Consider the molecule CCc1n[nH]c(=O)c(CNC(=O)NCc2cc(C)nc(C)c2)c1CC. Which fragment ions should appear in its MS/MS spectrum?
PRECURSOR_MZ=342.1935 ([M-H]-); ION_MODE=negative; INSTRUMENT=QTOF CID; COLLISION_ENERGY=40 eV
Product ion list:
strong (>30%): 180.114
medium (5-30%): 145.077 151.085
